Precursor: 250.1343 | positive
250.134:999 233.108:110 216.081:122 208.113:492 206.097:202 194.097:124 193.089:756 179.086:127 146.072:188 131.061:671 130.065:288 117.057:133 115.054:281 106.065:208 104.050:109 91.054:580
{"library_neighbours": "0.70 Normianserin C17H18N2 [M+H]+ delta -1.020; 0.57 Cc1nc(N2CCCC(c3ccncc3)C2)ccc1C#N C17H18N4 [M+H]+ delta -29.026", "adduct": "[M+H]+", "formula": "C16H15N3", "diagnostic_ions": "91.054 = benzyl/tropylium", "rdbe": "11", "class": "Dibenzazepines", "groups": "aniline nitrogen; guanidine; benzene ring", "smiles": "NC1=NCC2c3ccccc3Cc3ccccc3N12", "name": "epinastine", "instrument": "Orbitrap ID-X", "collision_energy": "NCE 60"}
